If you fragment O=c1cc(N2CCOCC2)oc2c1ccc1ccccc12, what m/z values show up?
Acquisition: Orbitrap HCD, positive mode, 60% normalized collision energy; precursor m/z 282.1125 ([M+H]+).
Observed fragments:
70.0285|12 C3H4NO+
94.0285|21
105.0332|13
112.0754|50
115.0540|26
128.0618|35
138.0547|14
141.0696|44
143.0489|28
143.0853|35
153.0696|21 C12H9+
171.0439|100
171.0802|32
197.0595|18 C13H9O2+
238.0862|29 C15H12NO2+
282.1125|51 C17H16NO3+
